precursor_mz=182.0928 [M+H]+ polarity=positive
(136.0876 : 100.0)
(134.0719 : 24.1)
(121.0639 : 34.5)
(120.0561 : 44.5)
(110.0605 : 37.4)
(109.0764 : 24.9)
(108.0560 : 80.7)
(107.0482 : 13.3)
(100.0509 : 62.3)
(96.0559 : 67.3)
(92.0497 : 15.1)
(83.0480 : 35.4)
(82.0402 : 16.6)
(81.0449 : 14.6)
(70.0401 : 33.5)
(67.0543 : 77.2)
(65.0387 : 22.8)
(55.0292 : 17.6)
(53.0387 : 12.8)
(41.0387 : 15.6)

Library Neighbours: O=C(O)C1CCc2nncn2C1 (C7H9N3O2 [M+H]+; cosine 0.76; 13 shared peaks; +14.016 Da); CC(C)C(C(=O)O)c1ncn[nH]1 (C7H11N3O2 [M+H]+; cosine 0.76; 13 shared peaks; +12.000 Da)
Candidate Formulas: C8H11N3O2 (+2.2 ppm), C5H12FN3O3 (-4.1 ppm)
Formula: C8H11N3O2
Groups: carboxylic acid
Smiles: O=C(O)C1CCc2nncn2CC1
Instrument: Orbitrap ID-X
Collision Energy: NCE 60%
